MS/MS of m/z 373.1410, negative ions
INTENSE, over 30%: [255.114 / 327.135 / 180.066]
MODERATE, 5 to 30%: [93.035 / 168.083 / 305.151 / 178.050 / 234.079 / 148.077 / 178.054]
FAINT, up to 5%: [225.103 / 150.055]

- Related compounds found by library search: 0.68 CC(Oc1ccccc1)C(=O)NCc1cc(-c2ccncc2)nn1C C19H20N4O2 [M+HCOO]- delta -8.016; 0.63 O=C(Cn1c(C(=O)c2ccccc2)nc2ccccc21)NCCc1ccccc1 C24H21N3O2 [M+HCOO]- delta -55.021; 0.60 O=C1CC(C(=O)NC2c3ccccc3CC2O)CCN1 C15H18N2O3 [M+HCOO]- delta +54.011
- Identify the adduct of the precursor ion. [M+HCOO]-
- Mass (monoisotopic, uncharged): 328.1423
- Formulas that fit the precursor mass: C12H26Cl2N4O2 (-1.5 ppm), C18H20N2O4 (+1.5 ppm), C10H25ClN6O2S (-6.2 ppm); 49 CHNOPSFCl formulas within 10 ppm
- Proposed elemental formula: C18H20N2O4
- What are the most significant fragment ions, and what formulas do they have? 327.135 C18H19N2O4-; 255.114 C15H15N2O2-; 180.066 C9H10NO3-
- Sum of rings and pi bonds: 10
- SMILES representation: CC(Oc1cccc(C(=O)NCCO)c1)C(=O)Nc1ccccc1
- Which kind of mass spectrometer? Bruker timsTOF Pro 2
- CE: stepped 20/40/60 eV
- CCS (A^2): 188.3
